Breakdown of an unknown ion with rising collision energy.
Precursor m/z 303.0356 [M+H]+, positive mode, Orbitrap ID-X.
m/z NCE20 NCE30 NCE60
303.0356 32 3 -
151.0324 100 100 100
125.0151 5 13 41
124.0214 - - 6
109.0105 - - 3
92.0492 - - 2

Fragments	151.0324 C7H7N2S+, 125.0151 C7H6Cl+
Formula	C15H11ClN2OS
Smiles	O=C(Cc1ccccc1Cl)Nc1nc2ccccc2s1
Name	N-(1,3-benzothiazol-2-yl)-2-(2-chlorophenyl)acetamide
